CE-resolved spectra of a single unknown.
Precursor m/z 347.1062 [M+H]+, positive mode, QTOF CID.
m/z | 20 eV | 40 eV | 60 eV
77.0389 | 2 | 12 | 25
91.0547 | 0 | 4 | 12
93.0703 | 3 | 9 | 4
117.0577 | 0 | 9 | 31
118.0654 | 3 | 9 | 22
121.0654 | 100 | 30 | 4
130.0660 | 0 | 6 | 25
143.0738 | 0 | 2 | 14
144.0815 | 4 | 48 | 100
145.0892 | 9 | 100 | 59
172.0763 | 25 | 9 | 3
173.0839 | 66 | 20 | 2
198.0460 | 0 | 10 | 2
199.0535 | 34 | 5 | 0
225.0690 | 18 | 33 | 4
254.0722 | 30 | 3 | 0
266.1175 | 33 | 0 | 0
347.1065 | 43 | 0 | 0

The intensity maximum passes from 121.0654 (C8H9O+) at low energy to 144.0815 (C10H10N+) at high energy.
Fragments: 266.1175 C17H16NO2+, 254.0722 C11H14N2O3S+, 225.0690 C10H13N2O2S+, 199.0535 C8H11N2O2S+, 173.0839 C11H11NO+, 172.0763 C11H10NO+, 145.0892 C10H11N+, 144.0815 C10H10N+
Formula: C17H18N2O4S
Smiles: CC(Oc1ccccc1)C(=O)N1CCc2ccc(S(N)(=O)=O)cc21
